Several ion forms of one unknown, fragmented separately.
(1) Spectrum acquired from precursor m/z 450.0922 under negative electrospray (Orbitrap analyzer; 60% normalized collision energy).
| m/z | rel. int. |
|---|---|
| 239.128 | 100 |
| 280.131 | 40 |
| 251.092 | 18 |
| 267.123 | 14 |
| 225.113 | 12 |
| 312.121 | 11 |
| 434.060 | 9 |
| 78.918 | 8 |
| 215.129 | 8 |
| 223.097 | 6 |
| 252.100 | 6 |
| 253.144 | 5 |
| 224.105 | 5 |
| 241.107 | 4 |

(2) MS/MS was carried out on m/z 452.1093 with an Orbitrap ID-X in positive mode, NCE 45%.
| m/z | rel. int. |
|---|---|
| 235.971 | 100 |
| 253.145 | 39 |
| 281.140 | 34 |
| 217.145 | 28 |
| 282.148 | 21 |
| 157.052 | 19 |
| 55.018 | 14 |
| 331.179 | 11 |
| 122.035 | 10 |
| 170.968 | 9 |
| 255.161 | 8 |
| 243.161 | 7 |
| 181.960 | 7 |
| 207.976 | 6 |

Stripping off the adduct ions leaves 451.0995 from 450.0922 as [M-H]-, 451.1020 from 452.1093 as [M+H]+.
formula	C22H22BrN5O
fragments	from the [M+H]+ precursor, 282.148 C16H18N4O+, 281.140 C16H17N4O+, 255.161 C15H19N4+, 253.145 C15H17N4+, 170.968 C6H6BrN+
smiles	CC(C)(C)c1ccc(-c2nc3nc(CNc4ccc(Br)cc4)cc(=O)n3[nH]2)cc1
name	5-{[(4-BROMOPHENYL)AMINO]METHYL}-2-(4-TERT-BUTYLPHENYL)-4H,7H-[1,2,4]TRIAZOLO[1,5-A]PYRIMIDIN-7-ONE
